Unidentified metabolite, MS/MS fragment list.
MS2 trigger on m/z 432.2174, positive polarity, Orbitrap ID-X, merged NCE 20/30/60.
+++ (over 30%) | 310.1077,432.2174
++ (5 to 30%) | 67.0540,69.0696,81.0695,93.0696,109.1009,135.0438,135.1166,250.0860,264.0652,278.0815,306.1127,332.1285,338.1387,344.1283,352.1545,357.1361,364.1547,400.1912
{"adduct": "[M+H-H2O]+", "formula": "C27H31NO5", "smiles": "COc1ccc(C2(O)c3c(ccc4c3OC(C)(CCC=C(C)C)C=C4)NC(=O)C2OC)cc1"}
